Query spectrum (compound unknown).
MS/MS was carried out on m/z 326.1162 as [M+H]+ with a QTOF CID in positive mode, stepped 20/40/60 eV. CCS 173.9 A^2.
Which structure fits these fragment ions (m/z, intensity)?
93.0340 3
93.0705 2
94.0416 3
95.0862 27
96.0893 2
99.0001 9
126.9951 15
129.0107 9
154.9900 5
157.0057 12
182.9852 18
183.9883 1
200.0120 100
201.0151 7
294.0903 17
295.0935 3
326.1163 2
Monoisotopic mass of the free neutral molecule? 325.1081
Precursor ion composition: C16H21ClNO4+
Base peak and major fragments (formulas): 294.0903 C15H17ClNO3+, 200.0120 C8H7ClNO3+, 182.9852 C8H4ClO3+, 157.0057 C7H6ClO2+, 129.0107 C6H6ClO+, 126.9951 C6H4ClO+, 99.0001 C5H4Cl+, 95.0862 C7H11+
What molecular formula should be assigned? C16H20ClNO4
Structural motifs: amide, methoxy, benzene ring, aryl chloride
Report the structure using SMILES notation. COCCC1(NC(=O)c2cc(Cl)c3c(c2)OCO3)CCCC1
